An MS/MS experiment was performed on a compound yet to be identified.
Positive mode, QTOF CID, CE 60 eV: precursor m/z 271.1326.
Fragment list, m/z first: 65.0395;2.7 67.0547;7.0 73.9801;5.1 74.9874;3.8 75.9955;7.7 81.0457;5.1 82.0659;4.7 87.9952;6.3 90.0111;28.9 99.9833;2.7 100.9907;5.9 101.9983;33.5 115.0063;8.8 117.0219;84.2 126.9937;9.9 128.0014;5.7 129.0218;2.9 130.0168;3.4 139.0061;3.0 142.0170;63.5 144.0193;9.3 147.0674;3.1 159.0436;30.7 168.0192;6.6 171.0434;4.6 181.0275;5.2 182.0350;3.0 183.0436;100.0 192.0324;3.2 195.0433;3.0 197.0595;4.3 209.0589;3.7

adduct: [M+H]+
formula: C12H19ClN4O
smiles: CCOC1CCCC1Nc1ncc(Cl)c(NC)n1
